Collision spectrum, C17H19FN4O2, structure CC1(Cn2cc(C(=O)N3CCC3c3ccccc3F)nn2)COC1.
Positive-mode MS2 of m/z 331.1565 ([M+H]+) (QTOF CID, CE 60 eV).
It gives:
83.029 ... 5%
85.065 ... 2% C5H9O+
89.038 ... 4% C7H5+
96.019 ... 4% C3H2N3O+
109.045 ... 65% C7H6F+
115.055 ... 100% C9H7+
133.045 ... 57% C9H6F+
135.061 ... 45% C9H8F+
